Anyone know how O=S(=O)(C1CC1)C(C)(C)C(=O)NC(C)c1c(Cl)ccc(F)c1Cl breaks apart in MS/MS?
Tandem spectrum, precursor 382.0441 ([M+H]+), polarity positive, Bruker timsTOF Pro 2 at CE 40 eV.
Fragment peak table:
over 30%: m/z 89.006 [C3H5OS+] / 155.007 [C8H5ClF+] / 190.983 [C8H6Cl2F+]
5 to 30%: m/z 120.038 [C8H5F+] / 136.008 / 156.014 / 170.977 / 242.075
